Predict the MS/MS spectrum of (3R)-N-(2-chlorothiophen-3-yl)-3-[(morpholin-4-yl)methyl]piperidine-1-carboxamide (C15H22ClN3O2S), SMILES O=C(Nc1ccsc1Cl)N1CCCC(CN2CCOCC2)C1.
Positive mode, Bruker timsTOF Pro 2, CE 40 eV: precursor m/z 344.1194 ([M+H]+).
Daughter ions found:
	96.0813 4 (C6H10N+)
	98.0969 18 (C6H12N+)
	100.0762 100 (C5H10NO+)
	124.0761 12 (C7H10NO+)
	126.0920 2 (C7H12NO+)
	185.1653 4 (C10H21N2O+)
	211.1445 45 (C11H19N2O2+)
	257.0512 5 (C11H14ClN2OS+)
